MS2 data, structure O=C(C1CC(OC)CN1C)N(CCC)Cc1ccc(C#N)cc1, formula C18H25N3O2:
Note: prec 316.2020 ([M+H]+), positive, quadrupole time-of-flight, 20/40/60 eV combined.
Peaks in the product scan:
67.0418 (5); 82.0651 (85); 114.0915 (100)
316.2023 (15)
Collision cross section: 180.3
